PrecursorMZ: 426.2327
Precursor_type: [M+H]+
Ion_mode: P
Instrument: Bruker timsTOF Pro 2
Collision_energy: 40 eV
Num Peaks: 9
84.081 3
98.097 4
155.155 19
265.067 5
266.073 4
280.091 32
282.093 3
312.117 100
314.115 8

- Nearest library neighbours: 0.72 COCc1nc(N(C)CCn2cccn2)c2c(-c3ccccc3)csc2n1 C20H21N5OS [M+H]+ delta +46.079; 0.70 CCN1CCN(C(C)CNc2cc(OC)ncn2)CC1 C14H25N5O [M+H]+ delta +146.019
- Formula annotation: C23H31N5OS
- State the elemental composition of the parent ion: C23H32N5OS+
- Major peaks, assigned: 312.117 C17H18N3OS+, 280.091 C16H14N3S+, 266.073 C15H12N3S+, 155.155 C9H19N2+, 98.097 C6H12N+, 84.081 C5H10N+
- Loss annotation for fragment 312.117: C6H14N2
- Can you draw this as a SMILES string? CCN1CCN(C(C)CNc2nc(COC)nc3scc(-c4ccccc4)c23)CC1
